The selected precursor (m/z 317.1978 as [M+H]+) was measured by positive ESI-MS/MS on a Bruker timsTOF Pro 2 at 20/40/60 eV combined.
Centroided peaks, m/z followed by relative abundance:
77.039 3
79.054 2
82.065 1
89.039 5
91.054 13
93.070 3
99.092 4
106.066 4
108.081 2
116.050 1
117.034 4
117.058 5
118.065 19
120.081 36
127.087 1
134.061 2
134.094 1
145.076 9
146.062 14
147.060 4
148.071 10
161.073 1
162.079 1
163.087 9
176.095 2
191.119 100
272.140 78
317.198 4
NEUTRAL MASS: 316.1899
FORMULA: C17H24N4O2
GROUPS: amide, aniline nitrogen, benzene ring
SMILES: CCCCc1noc(CNc2cc(C(=O)NCC)ccc2C)n1
